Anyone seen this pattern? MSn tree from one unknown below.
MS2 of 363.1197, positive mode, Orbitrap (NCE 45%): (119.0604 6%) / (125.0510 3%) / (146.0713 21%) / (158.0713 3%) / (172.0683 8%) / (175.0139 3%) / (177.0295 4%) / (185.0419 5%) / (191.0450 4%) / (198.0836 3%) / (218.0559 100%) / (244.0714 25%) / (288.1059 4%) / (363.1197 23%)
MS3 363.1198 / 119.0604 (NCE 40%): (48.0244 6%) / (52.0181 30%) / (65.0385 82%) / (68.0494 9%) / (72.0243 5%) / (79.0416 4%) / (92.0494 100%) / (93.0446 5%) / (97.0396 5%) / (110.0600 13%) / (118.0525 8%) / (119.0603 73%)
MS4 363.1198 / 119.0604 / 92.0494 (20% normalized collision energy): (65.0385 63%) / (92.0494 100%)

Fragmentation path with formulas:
C16H17F2N6S+, minus C9H10F2N4S gives C7H7N2+, minus CHN gives C6H6N+
Q: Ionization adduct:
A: [M+H]+
Q: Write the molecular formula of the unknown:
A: C16H16F2N6S
Q: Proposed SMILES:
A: CSc1nc(C(F)F)cc(N2CCN(c3ccc(C#N)nc3)CC2)n1
